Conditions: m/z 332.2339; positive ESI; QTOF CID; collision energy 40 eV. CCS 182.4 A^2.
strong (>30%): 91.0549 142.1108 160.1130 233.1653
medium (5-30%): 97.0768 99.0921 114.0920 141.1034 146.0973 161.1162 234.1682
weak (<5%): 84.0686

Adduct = [M+H]+
Neutral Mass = 331.2260
Formula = C19H29N3O2
Fragments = 233.1653 C14H21N2O+, 160.1130 C11H14N+, 142.1108 C7H14N2O+, 114.0920 C6H12NO+, 91.0549 C7H7+
Groups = amide; alcohol; tertiary amine; benzene ring; piperazine; pyrrolidine
Smiles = CC(O)CN1CCN(C(C(=O)N2CCCC2)c2ccccc2)CC1
